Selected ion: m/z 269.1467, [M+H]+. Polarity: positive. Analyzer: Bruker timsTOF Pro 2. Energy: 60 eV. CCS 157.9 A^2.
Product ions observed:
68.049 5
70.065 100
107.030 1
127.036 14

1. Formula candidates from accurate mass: C14H18F2N2O (+2.6 ppm), C12H23F2O2P (-3.5 ppm), C7H21N6O3P (-6.9 ppm), C10H25N2O2PS (+7.4 ppm), C9H21FN4O2S (+9.3 ppm); 17 CHNOPSFCl formulas within 10 ppm
2. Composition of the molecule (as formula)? C14H18F2N2O
3. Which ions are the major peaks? 127.036 C7H5F2+; 70.065 C4H8N+; 68.049 C4H6N+
4. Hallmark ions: 70.065 = pyrrolinium (proline/pyrrolidine immonium)
5. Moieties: amide; secondary amine; benzene ring; pyrrolidine; aryl fluoride
6. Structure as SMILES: O=C(NCCCc1cc(F)cc(F)c1)C1CCCN1
